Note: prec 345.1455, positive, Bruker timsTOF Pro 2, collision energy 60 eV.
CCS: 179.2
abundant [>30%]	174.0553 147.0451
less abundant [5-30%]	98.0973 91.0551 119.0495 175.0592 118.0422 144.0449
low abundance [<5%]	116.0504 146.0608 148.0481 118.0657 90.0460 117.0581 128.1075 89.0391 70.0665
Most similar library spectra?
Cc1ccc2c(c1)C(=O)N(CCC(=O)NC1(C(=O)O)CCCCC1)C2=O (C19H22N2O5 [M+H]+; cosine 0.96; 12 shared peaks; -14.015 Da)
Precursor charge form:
[M+H]+
Formulas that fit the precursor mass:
C19H16N6O (-1.0 ppm), C24H18F2 (+1.6 ppm), C18H20N2O5 (+2.9 ppm), C9H25N6O4PS (-3.9 ppm), C11H23ClF2N6S (+6.0 ppm); 67 CHNOPSFCl formulas within 10 ppm
What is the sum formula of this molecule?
C18H20N2O5
What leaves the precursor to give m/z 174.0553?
C8H13NO3
Predicted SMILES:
Cc1ccc2c(c1)C(=O)N(CC(=O)N1CCCC(C)C1C(=O)O)C2=O
